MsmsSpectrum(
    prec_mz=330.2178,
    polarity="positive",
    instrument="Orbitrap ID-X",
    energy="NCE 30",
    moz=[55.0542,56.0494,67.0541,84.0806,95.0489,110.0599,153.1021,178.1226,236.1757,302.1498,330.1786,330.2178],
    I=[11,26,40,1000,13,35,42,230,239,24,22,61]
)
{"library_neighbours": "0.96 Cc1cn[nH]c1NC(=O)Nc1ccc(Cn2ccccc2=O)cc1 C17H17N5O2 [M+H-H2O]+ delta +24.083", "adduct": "[M+H]+", "candidate_formulas": "C11H29ClFN7O (-0.3 ppm), C19H27N3O2 (+0.6 ppm), C16H31ClF3N (+2.5 ppm), C17H32NO3P (-4.4 ppm), C9H28FN9OS (-5.0 ppm); 13 CHNOPSFCl formulas within 5 ppm", "formula": "C19H27N3O2", "fragments": "236.1757 C13H22N3O+; 178.1226 C11H16NO+; 153.1021 C8H13N2O+; 110.0599 C6H8NO+; 84.0806 C5H10N+; 67.0541 C5H7+", "smiles": "CC(C)(C)c1ccc(OCC2CCN(C(=O)C3CC=CC3)C2)nn1"}
